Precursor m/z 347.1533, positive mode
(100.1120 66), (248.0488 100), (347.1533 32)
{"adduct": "[M+H]+", "formula": "C17H22N4O2S", "fragments": "248.0488 C11H10N3O2S+, 100.1120 C6H14N+", "smiles": "CCc1nc2sc(C(c3ccco3)N3CCCC(C)C3)c(O)n2n1", "instrument": "Orbitrap ID-X", "collision_energy": "15% (normalized)"}
